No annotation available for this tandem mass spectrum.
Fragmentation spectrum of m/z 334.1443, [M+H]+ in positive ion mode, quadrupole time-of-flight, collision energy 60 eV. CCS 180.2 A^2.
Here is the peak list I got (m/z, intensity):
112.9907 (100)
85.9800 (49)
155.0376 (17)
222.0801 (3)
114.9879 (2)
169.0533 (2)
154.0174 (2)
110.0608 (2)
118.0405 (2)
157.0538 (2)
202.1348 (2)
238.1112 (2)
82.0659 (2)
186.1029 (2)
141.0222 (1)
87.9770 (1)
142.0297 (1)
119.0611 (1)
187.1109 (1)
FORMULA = C16H20ClN5O
GROUPS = amide; pyrrolidine; pyrazole; pyrimidine; aryl chloride
SMILES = CC(C)c1ncc(Cl)c(C(=O)N2CCCC2Cn2cccn2)n1
